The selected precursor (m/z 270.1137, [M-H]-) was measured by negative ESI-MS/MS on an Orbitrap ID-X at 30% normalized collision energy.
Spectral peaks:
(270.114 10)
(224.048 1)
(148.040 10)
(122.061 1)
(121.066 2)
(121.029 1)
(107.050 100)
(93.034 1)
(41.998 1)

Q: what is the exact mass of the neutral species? 271.1208. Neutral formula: C16H17NO3. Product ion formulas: 148.040 C8H6NO2-, 107.050 C7H7O-. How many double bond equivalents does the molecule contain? 9. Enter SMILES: COc1cccc(CNC(=O)Cc2cccc(O)c2)c1.
